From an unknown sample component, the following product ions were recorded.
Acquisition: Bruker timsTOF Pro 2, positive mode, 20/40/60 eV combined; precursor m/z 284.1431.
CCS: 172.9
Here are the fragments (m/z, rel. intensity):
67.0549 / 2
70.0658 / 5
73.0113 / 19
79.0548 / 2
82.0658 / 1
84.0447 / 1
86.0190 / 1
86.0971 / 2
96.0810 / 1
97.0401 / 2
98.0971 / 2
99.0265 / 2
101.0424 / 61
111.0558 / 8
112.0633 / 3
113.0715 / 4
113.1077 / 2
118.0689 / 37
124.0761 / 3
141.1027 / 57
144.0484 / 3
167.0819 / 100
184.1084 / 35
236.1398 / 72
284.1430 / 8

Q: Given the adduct [M+H]+, what is the neutral mass? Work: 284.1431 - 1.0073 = 283.1358 Da.
There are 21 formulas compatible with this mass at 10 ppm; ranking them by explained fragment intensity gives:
C13H21N3O2S +1.3 ppm, 100%
C8H22ClN7S +4.3 ppm, 81%
C13H18FN3O3 +9.2 ppm, 71%
m/z 144.0484 is explained by C13H21N3O2S as C6H10NOS+; no subformula of C8H22ClN7S matches it.
Formula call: C13H21N3O2S | +1.3 ppm | RDBE 5
Explained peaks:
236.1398 C12H18N3O2+, loss of methanethiol (CH4S)
167.0819 C8H11N2O2+, loss of C5H11NS
141.1027 C7H13N2O+, loss of C6H9NOS
118.0689 C5H12NS+, loss of C8H10N2O2
101.0424 C5H9S+, loss of C8H13N3O2
Fragmentation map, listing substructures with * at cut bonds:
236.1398 *C1(CNC(=O)Nc2cc(C(C)(C)C)on2)CC1
167.0819 *C(=O)Nc1cc(C(C)(C)C)on1
141.1027 *Nc1cc(C(C)(C)C)on1
118.0689 *NCC1(SC)CC1
Conclusion: 1-(5-tert-butyl-1,2-oxazol-3-yl)-3-{[1-(methylsulfanyl)cyclopropyl]methyl}urea, C13H21N3O2S, CSC1(CNC(=O)Nc2cc(C(C)(C)C)on2)CC1.
